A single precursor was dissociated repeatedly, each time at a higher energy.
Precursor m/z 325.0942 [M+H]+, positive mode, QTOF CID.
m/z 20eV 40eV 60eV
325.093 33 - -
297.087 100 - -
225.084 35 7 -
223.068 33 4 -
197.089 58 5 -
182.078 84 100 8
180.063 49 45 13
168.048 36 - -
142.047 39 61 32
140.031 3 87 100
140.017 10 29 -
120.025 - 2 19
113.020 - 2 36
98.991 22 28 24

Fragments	225.084 C11H11F2N2O+; 223.068 C11H9F2N2O+; 197.089 C10H11F2N2+; 182.078 C10H10F2N+; 180.063 C10H8F2N+; 142.047 C7H6F2N+; 140.031 C7H4F2N+; 113.020 C6H3F2+
Formula	C14H14F2N4OS
Smiles	Cc1nnsc1C(=O)NC1CCN(c2ccc(F)cc2F)C1
